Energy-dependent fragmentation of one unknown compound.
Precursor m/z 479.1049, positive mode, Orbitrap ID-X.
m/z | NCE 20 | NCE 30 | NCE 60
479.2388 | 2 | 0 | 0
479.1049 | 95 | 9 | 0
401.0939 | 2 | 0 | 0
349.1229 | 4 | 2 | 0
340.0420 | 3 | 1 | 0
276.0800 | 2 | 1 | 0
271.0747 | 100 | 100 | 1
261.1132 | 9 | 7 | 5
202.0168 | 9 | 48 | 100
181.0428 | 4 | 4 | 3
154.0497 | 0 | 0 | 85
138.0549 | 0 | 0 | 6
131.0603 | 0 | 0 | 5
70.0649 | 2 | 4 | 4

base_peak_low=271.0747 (C11H15N2O4S+); base_peak_high=202.0168 (C7H8NO4S+)
Adduct: [M+H]+
Formula: C20H22N4O6S2
Smiles: s1c(NC(=O)C2CCCN2S(=O)(=O)c2cc(C(=O)OC)n(C)c2)nc2ccc(OC)cc12
